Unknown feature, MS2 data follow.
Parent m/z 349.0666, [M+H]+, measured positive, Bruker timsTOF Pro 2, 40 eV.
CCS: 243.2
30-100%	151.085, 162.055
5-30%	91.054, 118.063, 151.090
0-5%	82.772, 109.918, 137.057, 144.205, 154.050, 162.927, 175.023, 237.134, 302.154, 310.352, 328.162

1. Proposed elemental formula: C13H14F2N2O5S
2. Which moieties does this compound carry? sulfonamide, carbamate, benzene ring
3. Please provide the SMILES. O=C1OCCN1c1ccc(S(=O)(=O)N2CC(OC(F)F)C2)cc1
